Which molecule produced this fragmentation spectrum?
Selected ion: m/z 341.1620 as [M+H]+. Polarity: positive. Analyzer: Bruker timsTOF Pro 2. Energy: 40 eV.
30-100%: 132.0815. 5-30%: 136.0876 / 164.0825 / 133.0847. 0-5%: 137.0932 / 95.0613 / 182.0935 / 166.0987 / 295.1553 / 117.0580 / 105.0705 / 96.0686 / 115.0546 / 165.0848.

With [M+H]+ as the ion type, we get M = 341.1620 - 1.0073 = 340.1547.
Within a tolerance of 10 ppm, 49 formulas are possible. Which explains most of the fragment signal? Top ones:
C15H21FN4O4 +0.1 ppm, 93%
C18H20N4O3 +3.5 ppm, 93%
C12H21N8O2P +6.5 ppm, 94%
C11H17FN10O2 +8.0 ppm, 94%
Parsimony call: C18H20N4O3 (+3.5 ppm, RDBE 11) beats C12H21N8O2P, which covers the fragments equally but needs more heteroatom kinds.
With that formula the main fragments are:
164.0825 C8H10N3O+, loss of C10H11NO2
136.0876 C7H10N3+, loss of C11H11NO3
132.0815 C9H10N+, loss of C9H11N3O3
Matched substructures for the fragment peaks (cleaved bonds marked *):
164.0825 *C(=O)Cc1nc(C2CC2)nn1C
136.0876 *Cc1nc(C2CC2)nn1C
132.0815 *C1c2ccccc2CCN1*
Pretty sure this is 2-[2-(3-cyclopropyl-1-methyl-1H-1,2,4-triazol-5-yl)acetyl]-1,2,3,4-tetrahydroisoquinoline-1-carboxylic acid, C18H20N4O3, SMILES Cn1nc(C2CC2)nc1CC(=O)N1CCc2ccccc2C1C(=O)O.
